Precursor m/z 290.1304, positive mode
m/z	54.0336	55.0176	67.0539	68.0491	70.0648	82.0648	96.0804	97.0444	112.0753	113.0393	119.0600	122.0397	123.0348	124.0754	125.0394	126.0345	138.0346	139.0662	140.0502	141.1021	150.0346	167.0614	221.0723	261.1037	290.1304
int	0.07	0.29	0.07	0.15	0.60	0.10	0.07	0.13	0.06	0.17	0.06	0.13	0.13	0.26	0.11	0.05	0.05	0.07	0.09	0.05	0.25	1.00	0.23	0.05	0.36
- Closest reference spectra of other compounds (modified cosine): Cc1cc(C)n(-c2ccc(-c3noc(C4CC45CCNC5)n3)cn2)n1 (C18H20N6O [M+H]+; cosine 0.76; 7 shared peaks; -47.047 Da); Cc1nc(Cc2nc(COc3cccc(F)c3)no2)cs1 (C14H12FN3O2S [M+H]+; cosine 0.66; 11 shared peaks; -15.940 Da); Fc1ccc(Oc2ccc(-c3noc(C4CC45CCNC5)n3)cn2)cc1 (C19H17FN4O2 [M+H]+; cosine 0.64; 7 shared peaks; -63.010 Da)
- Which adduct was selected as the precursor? [M+H]+
- Which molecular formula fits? C15H16FN3O2
- functional_groups: secondary amine; benzene ring; pyrrolidine; aryl fluoride
- Can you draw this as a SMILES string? Fc1ccc(OCc2noc(C3CC34CCNC4)n2)cc1
- Which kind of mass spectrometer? Orbitrap ID-X
- Energy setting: merged NCE 20/30/60
